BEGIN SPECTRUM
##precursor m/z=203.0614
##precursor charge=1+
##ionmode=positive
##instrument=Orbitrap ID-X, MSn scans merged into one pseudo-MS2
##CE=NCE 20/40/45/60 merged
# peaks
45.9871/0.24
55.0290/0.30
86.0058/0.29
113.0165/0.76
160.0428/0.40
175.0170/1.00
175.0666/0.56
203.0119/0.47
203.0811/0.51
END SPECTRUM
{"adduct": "[M+H-H2O]+", "candidate_formulas": "C11H9FN2O2 (-0.5 ppm), C8H13ClF4 (+2.3 ppm), C13H13ClO (-3.7 ppm), C14H8N2O (+4.7 ppm), C6H12F4N2S (-4.7 ppm); 7 CHNOPSFCl formulas within 5 ppm", "formula": "C11H9FN2O2", "precursor_ion": "C11H8FN2O+", "smiles": "C(=O)(O)c1cc(F)cc2nc(C)c(C)nc12"}
